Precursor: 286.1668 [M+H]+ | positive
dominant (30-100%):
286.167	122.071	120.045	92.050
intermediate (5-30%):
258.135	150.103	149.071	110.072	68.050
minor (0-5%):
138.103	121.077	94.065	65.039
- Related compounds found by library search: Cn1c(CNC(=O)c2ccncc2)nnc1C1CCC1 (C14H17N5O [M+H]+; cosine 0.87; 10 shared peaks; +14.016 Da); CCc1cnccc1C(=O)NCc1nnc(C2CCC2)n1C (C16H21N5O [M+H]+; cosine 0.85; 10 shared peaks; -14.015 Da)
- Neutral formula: C15H19N5O
- Formula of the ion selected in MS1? C15H20N5O+
- SMILES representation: Cc1cncc(C(=O)NCc2nnc(C3CCC3)n2C)c1
- Which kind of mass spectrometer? Bruker timsTOF Pro 2
- CE: stepped 20/40/60 eV
- Collision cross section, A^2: 174.4
